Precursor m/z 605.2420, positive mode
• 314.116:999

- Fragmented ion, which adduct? [2M+Na]+
- Neutral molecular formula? C19H17NO2
- Which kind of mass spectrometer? Bruker timsTOF Pro 2
- Collision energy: 20/40/60 eV combined
- CCS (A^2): 290.9
